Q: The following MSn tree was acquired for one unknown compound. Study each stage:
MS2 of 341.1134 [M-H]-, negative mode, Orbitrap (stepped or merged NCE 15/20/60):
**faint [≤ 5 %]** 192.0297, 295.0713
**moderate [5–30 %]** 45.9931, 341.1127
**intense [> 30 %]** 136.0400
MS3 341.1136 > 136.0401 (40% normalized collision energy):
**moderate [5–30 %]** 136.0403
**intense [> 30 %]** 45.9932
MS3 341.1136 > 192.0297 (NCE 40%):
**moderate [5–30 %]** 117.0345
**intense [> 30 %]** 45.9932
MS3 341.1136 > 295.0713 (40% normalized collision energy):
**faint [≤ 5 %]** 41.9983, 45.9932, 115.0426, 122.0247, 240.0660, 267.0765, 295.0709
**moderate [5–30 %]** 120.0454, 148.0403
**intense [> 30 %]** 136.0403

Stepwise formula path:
C18H17N2O5- -(C11H11NO3)-> C7H6NO2-
C18H17N2O5- -(C9H11NO)-> C9H6NO4-
C18H17N2O5- -(C2H6O)-> C16H11N2O4-
Provide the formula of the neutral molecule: C18H18N2O5. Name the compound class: Amino acids, peptides, and analogues. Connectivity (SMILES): CCOC(=O)C(Cc1ccc([N+](=O)[O-])cc1)NC(=O)c1ccccc1.
